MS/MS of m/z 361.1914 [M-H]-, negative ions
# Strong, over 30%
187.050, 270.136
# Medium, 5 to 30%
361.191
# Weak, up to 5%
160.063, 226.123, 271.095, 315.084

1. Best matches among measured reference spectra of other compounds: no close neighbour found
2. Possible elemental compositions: C23H26N2O2 (-2.1 ppm), C16H23FN8O (+2.2 ppm), C15H28ClFN6O (-2.9 ppm), C17H31ClF4O (-3.5 ppm), C18H29F3N2S (-4.6 ppm); 21 CHNOPSFCl formulas within 5 ppm
3. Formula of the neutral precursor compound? C23H26N2O2
4. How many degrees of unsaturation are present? 12
5. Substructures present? amide, lactam, benzene ring
6. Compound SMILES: O=C(Nc1ccc2c(c1)CCC(=O)N2Cc1ccccc1)C1CCCCC1
7. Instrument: Orbitrap ID-X
8. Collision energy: NCE 45%
